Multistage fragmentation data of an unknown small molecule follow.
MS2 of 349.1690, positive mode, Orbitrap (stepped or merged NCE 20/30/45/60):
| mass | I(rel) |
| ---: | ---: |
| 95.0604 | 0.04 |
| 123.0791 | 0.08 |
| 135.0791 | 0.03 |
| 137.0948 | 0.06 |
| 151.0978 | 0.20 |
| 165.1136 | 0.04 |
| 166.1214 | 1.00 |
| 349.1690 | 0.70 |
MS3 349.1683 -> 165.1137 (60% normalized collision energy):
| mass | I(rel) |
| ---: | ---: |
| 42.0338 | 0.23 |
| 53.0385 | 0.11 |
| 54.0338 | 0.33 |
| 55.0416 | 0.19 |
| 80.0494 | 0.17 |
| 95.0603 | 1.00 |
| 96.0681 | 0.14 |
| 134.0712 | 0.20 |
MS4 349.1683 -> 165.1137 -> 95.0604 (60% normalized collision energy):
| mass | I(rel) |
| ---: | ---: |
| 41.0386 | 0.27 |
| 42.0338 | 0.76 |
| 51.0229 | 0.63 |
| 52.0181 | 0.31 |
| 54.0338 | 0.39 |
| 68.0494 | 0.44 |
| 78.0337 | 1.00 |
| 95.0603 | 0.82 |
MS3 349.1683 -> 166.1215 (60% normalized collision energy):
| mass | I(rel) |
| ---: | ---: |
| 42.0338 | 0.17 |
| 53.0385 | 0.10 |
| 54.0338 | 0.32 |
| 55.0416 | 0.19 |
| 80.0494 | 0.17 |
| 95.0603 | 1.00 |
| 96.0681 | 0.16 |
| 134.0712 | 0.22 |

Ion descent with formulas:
C17H25N4O2S+ -(C9H12O2S)-> C8H13N4+
C17H25N4O2S+ -(C9H11O2S)-> C8H14N4+
In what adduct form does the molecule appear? [M+H]+
Suggest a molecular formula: C17H24N4O2S
What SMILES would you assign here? Cc1cc(C)c(C)cc1S(=O)(=O)Nc1c(C)nc(N(C)C)nc1C
